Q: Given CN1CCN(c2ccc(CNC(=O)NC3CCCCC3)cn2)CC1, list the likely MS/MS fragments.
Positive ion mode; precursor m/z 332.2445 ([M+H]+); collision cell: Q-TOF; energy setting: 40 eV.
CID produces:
Mz 121.0771 Int 0.04 (C7H9N2+)
Mz 133.0772 Int 0.05 (C8H9N2+)
Mz 134.0843 Int 0.03 (C8H10N2+)
Mz 150.1034 Int 0.04 (C8H12N3+)
Mz 176.0827 Int 1.00 (C9H10N3O+)
Mz 190.1348 Int 0.18 (C11H16N3+)
Mz 202.0983 Int 0.06 (C11H12N3O+)
Mz 233.1406 Int 0.02 (C12H17N4O+)
Mz 275.1879 Int 0.07 (C15H23N4O+)
